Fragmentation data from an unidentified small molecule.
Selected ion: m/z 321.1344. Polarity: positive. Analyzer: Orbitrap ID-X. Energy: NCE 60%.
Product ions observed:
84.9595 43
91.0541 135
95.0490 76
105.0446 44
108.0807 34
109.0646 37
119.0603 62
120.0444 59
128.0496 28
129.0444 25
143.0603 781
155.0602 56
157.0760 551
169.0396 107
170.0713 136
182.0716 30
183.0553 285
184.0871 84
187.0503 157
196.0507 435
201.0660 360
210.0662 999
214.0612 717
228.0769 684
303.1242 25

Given [M+H]+, one obtains M = 321.1344 - 1.0073 = 320.1271 Da.
Within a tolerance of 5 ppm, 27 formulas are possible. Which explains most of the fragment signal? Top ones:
C18H16N4O2 -0.6 ppm, 99%
C9H18FN8O2P -1.0 ppm, 86%
C10H18ClFN8O -1.5 ppm, 70%
C15H17FN4O3 -4.2 ppm, 75%
In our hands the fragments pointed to C18H16N4O2: -0.6 ppm, RDBE 13.
With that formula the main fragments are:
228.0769 C12H10N3O2+, loss of C6H7N
214.0612 C11H8N3O2+, loss of C7H9N
210.0662 C12H8N3O+, loss of C6H9NO
196.0507 C11H6N3O+, loss of C7H11NO
183.0553 C11H7N2O+, loss of C7H10N2O
The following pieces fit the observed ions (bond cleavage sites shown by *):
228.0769 *C(=O)c1nc[nH]c1C(=O)Nc1ccc(C)cc1
214.0612 *C(=O)c1[nH]cnc1C(=O)Nc1ccccc1
Record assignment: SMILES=Cc1ccc(NC(=O)c2[nH]cnc2C(=O)Nc2ccccc2)cc1; formula=C18H16N4O2
